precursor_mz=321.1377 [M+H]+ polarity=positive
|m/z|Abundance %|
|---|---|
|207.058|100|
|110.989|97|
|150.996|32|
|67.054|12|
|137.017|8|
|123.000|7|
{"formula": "C15H20N4O2S", "fragments": "207.058 C10H11N2OS+; 150.996 C6H3N2OS+; 137.017 C6H5N2S+; 123.000 C5H3N2S+; 67.054 C5H7+", "rdbe": "8", "smiles": "s1cccc1-c1nnc(C2CCCN(C(=O)NC(C)C)C2)o1", "instrument": "Orbitrap ID-X", "collision_energy": "NCE 60%"}
